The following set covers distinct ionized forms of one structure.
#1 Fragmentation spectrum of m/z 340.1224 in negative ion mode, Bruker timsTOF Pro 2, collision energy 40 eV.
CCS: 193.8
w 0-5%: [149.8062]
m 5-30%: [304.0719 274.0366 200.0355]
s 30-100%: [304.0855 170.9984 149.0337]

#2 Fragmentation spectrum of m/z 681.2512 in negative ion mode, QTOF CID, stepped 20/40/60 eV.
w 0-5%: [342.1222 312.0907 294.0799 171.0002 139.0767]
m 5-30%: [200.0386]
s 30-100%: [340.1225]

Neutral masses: 341.1297 from 340.1224 as [M-H]-, 341.1292 from 681.2512 as [2M-H]-.
1. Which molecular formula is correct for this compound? C16H23NO5S
2. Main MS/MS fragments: from the [M-H]- precursor, 170.9984 C6H5NO3S-
3. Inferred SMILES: CCOc1cccc(S(=O)(=O)NCC2CCC(C(=O)O)CC2)c1
4. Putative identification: (1r,4r)-4-[(3-ethoxybenzenesulfonamido)methyl]cyclohexane-1-carboxylic acid
